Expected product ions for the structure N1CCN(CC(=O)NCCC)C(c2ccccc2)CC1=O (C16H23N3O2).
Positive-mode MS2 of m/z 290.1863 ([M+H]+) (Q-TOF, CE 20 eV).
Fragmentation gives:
99.0555 110 C4H7N2O+
131.0494 96 C9H7O+
174.0919 999 C11H12NO+
203.1185 89 C12H15N2O+
231.1132 177 C13H15N2O2+
272.1760 187 C16H22N3O+
290.1865 123 C16H24N3O2+
Ion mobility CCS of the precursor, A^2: 183.3
